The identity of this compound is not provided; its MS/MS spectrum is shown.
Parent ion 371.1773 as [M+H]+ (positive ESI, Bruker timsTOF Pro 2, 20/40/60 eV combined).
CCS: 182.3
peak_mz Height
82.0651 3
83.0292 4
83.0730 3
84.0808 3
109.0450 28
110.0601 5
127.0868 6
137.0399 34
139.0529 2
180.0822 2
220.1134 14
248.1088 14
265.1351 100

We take [M+H]+, so the intact neutral weighs 371.1773 - 1.0073 = 370.1700 Da.
Of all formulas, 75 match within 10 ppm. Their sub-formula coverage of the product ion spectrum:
C14H23FN8OS +0.2 ppm, 100%
C21H23FN2O3 +2.0 ppm, 100%
C21H26N2O2S -4.0 ppm, 100%
C15H24FN6O2P +4.8 ppm, 100%
Equally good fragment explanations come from C21H23FN2O3 and C21H26N2O2S. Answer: C21H23FN2O3, with +2.0 ppm error and RDBE 11.
Reading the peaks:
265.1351 C14H18FN2O2+, loss of C7H6O
248.1088 C14H15FNO2+, loss of C7H9NO
220.1134 C13H15FNO+, loss of C8H9NO2
137.0399 C8H6FO+, loss of C13H18N2O2
127.0868 C6H11N2O+, loss of C15H13FO2
110.0601 C6H8NO+, loss of C15H16FNO2
109.0450 C7H6F+, loss of C14H18N2O3; fluorobenzyl
84.0808 C5H10N+, loss of C16H14FNO3; tetrahydropyridinium (piperidine type)
83.0292 C5H4F+, loss of C16H20N2O3
Likely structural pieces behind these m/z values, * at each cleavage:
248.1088 *C1CCCN(Cc2cc(F)cc3c2OC(*)OC3)C1
127.0868 *N1CCCC(C(N)=O)C1
110.0601 *C(=O)C1CCCN(*)C1
84.0808 *C1CCCN(*)C1
The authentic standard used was 1-[(6-fluoro-2-phenyl-2,4-dihydro-1,3-benzodioxin-8-yl)methyl]piperidine-3-carboxamide, C21H23FN2O3, SMILES C1CCN(Cc2cc(F)cc3c2OC(c2ccccc2)OC3)CC1C(N)=O.
Other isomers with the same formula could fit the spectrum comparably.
